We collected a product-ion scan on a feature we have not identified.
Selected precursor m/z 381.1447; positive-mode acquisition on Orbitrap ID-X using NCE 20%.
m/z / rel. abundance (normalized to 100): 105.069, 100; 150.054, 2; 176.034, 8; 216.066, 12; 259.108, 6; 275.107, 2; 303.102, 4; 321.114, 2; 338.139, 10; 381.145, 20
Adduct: [M+H]+
Formula: C21H20N2O5
Name: 2-phenylethyl 4-(1,3-benzodioxol-5-yl)-6-methyl-2-oxo-1,2,3,4-tetrahydropyrimidine-5-carboxylate
Smiles: c1c(C2NC(=O)NC(C)=C2C(=O)OCCc2ccccc2)ccc2c1OCO2
